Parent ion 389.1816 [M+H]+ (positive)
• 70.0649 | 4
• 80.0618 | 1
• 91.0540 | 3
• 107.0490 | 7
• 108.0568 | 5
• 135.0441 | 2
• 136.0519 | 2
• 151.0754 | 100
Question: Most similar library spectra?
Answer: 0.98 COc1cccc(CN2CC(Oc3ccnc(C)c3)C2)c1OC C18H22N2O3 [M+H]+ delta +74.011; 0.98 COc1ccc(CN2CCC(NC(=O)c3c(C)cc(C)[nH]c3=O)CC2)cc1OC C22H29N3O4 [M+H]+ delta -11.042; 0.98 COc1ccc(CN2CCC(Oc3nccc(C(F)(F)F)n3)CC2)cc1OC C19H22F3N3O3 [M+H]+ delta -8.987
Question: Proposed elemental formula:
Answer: C19H24N4O5
Question: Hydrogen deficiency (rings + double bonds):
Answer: 10
Question: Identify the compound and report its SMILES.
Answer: COc1ccc(CNC(=O)N2CCC(Oc3nccnc3OC)C2)cc1OC
Question: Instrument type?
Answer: Orbitrap ID-X
Question: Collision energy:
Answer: NCE 15/20/60 merged
